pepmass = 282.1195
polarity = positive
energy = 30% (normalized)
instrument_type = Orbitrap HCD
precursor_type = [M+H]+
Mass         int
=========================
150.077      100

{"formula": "C11H15N5O4", "class": "Nucleosides, nucleotides, and analogues > Purine nucleosides", "groups": "alcohol, imidazole, pyrimidine", "smiles": "Cc1nc(N)c2ncn(C3OC(CO)C(O)C3O)c2n1", "name": "2-Methyladenosine"}
